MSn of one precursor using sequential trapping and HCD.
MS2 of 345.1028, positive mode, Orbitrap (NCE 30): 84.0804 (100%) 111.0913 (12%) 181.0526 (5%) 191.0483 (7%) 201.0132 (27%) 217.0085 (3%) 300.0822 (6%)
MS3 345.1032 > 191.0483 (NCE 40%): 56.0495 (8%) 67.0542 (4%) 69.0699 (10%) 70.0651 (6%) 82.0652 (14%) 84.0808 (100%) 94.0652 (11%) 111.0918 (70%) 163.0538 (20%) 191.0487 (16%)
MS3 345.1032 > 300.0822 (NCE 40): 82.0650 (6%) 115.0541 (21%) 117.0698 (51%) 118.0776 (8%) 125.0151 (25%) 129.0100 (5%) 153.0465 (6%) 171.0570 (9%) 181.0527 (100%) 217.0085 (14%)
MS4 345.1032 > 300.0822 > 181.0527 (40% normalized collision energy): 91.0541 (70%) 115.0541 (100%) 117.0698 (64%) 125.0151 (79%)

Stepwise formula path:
C15H22ClN2O3S+ -(C9H11Cl)-> C6H11N2O3S+
C15H22ClN2O3S+ -(CH3NO)-> C14H19ClNO2S+
adduct: [M+H]+
formula: C15H21ClN2O3S
name: 2-chloro-N-(2-oxoazepan-3-yl)-5-(propan-2-yl)benzene-1-sulfonamide
smiles: CC(C)c1ccc(Cl)c(S(=O)(=O)NC2CCCCNC2=O)c1
